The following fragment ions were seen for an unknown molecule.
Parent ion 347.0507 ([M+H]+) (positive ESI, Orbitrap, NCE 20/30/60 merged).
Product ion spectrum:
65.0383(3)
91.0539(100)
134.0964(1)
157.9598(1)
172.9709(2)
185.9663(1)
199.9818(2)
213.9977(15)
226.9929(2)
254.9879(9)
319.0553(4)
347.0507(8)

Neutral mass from [M+H]+: 347.0507 - 1.0073 = 346.0434 Da.
Allowing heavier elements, C15H15BrN4O fits at +1.4 ppm (RDBE 10).
Main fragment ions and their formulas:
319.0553 C14H16BrN4+, loss of carbon monoxide (CO)
254.9879 C8H8BrN4O+, loss of toluene (C7H8)
213.9977 C7H9BrN3+, loss of C8H7NO
91.0539 C7H7+, loss of C8H9BrN4O; benzyl/tropylium
Candidate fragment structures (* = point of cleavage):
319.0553 *CN(CCN(*)Cc1ccccc1)c1ncc(Br)cn1
254.9879 *N1CCN(c2ncc(Br)cn2)CC1=O
213.9977 *CCN(C*)c1ncc(Br)cn1
91.0539 *Cc1ccccc1
Conclusion: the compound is O=C1CN(c2ncc(Br)cn2)CCN1Cc1ccccc1, formula C15H15BrN4O.
